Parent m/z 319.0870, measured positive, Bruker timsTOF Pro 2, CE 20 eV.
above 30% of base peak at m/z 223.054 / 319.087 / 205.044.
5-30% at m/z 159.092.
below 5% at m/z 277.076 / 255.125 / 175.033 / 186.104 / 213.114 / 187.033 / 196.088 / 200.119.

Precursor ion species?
[M+H]+
Which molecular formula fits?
C14H14N4O3S
Can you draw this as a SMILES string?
c1(C)ccccc1-n1ccnc1S(=O)(=O)Cc1noc(C)n1
